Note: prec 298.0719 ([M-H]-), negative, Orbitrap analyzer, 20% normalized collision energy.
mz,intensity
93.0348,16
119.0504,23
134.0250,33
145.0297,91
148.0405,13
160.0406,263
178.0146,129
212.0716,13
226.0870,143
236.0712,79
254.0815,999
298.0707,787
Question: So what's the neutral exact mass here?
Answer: 299.0794
Question: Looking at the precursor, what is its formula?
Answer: C16H12NO5-
Question: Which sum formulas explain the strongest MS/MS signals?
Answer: 254.0815 C15H12NO3-, 226.0870 C14H12NO2-, 160.0406 C9H6NO2-
Question: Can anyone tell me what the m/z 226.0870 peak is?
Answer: C14H12NO2-
Question: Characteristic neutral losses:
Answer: CO2 (carbon dioxide) to 254.0815
Question: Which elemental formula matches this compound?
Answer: C16H13NO5
Question: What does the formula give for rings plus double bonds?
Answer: 11
Question: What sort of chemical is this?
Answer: Hydroxycinnamic acids and derivatives
Question: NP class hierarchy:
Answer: Alkaloids / Anthranilic acid alkaloids
Question: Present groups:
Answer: carboxylic acid, amide, phenol, benzene ring
Question: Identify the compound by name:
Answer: Avenanthramide A
Question: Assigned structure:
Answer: O=C(C=Cc1ccc(O)cc1)Nc1ccc(O)cc1C(=O)O
Question: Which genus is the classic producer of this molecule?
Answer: Avena
